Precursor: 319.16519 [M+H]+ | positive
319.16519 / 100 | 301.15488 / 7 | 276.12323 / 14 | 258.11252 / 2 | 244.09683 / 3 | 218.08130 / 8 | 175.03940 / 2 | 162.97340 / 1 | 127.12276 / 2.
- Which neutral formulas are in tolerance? C17H22N2O4 (-0.1 ppm), C18H23FN2S (+4.1 ppm), C18H18N6 (-4.3 ppm), C10H19FN8O3 (+4.7 ppm); 17 CHNOPSFCl formulas within 5 ppm
- Which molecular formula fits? C17H22N2O4
- Structure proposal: COc1cccc2cc(C(=O)N3CCN(CC(C)O)CC3)oc12
- Which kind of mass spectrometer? Orbitrap ID-X
- Collision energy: NCE 20%
